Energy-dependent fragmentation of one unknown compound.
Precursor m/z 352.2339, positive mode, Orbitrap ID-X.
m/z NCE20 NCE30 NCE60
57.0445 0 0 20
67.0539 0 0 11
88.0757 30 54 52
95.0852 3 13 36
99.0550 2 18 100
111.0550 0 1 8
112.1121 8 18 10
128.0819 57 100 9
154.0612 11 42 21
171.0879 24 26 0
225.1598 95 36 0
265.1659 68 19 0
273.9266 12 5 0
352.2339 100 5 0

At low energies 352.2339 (C17H30N5O3+) dominates the spectrum; 99.0550 (C4H7N2O+) does so at high energies.
adduct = [M+H]+
fragments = 265.1659 C13H21N4O2+; 225.1598 C12H21N2O2+; 171.0879 C6H11N4O2+; 154.0612 C6H8N3O2+; 128.0819 C5H10N3O+; 112.1121 C7H14N+; 99.0550 C4H7N2O+; 95.0852 C7H11+
formula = C17H29N5O3
smiles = o1nc(C)nc1CCNC(=O)NCC1(N2CCOCC2)CCCCC1
